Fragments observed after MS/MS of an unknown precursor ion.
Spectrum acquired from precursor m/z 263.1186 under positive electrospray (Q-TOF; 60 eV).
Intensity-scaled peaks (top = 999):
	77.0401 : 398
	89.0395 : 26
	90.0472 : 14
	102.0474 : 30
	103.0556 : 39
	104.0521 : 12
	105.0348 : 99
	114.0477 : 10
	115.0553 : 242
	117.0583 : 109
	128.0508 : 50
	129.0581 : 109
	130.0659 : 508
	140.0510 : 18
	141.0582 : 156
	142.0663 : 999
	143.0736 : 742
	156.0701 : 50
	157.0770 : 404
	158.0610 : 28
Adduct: [M+H]+
Neutral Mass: 262.1106
Precursor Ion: C17H15N2O+
Diagnostic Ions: 105.0348 = benzoyl; 77.0401 = phenyl
Formula: C17H14N2O
Smiles: c1ccc(C(=O)NCc2ccc3ncccc3c2)cc1
